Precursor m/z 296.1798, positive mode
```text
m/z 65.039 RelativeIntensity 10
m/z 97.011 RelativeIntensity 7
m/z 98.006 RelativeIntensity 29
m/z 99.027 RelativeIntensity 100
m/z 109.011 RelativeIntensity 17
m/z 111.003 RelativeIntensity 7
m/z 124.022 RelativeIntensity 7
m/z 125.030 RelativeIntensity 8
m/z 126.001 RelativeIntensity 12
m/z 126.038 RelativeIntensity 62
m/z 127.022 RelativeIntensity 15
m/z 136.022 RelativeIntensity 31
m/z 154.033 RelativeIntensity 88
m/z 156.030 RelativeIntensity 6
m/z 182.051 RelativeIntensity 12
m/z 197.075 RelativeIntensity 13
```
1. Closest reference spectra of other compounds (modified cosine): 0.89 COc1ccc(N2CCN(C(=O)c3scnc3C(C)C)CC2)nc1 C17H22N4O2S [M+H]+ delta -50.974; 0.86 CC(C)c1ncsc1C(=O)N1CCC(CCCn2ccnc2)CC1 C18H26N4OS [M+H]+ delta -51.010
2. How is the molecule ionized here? [M+H]+
3. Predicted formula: C15H25N3OS
4. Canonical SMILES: N1(CCNC(=O)c2scnc2C(C)C)CCCC(C)C1
5. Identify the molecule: N-[2-(3-methylpiperidin-1-yl)ethyl]-4-(propan-2-yl)-1,3-thiazole-5-carboxamide
6. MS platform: Bruker timsTOF Pro 2
7. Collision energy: 60 eV
8. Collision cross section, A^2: 172.6
